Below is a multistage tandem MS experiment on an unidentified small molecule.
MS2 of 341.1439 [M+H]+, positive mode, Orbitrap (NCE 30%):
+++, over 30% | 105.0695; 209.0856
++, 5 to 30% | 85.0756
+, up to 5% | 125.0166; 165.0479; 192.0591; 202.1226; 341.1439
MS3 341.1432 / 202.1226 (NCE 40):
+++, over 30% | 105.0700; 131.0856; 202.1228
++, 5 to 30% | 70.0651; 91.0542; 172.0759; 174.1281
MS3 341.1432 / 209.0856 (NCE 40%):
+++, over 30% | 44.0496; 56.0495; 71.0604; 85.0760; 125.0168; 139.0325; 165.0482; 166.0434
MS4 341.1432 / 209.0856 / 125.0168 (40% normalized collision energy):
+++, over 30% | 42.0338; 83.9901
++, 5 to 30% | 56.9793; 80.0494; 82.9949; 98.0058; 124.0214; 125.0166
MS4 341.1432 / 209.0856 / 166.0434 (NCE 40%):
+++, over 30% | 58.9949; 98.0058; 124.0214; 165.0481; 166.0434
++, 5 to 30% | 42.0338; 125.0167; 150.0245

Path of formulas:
C18H21N4OS+, minus C5H5N3S gives C13H16NO+
C18H21N4OS+, minus C9H8O gives C9H13N4S+, minus C4H8N2 gives C5H5N2S+
C18H21N4OS+, minus C9H8O gives C9H13N4S+, minus C2H5N gives C7H8N3S+
Formula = C18H20N4OS
Smiles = Cc1ccc(CC(=O)N2CCN(c3snc(C)c3C#N)CC2)cc1
